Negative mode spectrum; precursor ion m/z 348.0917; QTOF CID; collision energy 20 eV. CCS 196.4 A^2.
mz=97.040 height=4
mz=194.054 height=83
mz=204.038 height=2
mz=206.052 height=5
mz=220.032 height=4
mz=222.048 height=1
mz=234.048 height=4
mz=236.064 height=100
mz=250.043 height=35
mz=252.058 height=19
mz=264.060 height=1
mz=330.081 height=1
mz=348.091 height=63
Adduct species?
[M-H]-
Top-ranked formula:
C15H13F2N5O3
What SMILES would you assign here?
Cc1noc(COCC(=O)Nc2cc(-c3cccc(F)c3F)n[nH]2)n1
